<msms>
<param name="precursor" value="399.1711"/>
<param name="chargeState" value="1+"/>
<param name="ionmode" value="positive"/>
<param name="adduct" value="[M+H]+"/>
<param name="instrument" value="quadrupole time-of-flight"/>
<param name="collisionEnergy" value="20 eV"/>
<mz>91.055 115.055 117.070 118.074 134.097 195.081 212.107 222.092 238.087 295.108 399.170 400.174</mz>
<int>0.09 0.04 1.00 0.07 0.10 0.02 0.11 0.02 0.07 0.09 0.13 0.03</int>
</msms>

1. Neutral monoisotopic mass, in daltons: 398.1630
2. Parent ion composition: C25H23N2O3+
3. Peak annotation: 295.108 C17H15N2O3+; 238.087 C15H12NO2+; 212.107 C14H14NO+; 134.097 C9H12N+; 117.070 C9H9+; 115.055 C9H7+; 91.055 C7H7+
4. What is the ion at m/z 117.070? C9H9+
5. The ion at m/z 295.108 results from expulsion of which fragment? C8H8
6. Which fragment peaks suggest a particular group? 91.055 = benzyl/tropylium
7. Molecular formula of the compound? C25H22N2O3
8. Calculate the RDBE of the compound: 16
9. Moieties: amide, benzene ring
10. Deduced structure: O=C(NCC1Cc2ccccc21)C(=O)Nc1cccc(-c2ccc3c(c2)CCO3)c1
11. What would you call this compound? N-({bicyclo[4.2.0]octa-1,3,5-trien-7-yl}methyl)-N'-[3-(2,3-dihydro-1-benzofuran-5-yl)phenyl]ethanediamide
